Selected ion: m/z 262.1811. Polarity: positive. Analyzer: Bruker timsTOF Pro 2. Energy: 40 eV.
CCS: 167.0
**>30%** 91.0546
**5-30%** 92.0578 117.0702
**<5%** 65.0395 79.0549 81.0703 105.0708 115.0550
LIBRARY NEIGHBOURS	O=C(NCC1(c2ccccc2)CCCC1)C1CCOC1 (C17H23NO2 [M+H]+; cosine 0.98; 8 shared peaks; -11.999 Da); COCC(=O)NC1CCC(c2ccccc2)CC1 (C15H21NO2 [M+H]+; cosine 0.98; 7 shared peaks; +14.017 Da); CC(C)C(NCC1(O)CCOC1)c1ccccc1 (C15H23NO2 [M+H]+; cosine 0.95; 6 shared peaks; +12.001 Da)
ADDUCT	[M+H]+
CANDIDATE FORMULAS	C16H23NO2 (+3.6 ppm), C11H24ClN5 (+6.9 ppm), C13H27NO2S (-9.3 ppm); 6 CHNOPSFCl formulas within 10 ppm
FORMULA	C16H23NO2
FRAGMENTS	117.0702 C9H9+; 91.0546 C7H7+; 81.0703 C6H9+
DIAGNOSTIC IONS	91.0546 = benzyl/tropylium
SMILES	CCOCC(=O)NC1CCC(Cc2ccccc2)C1
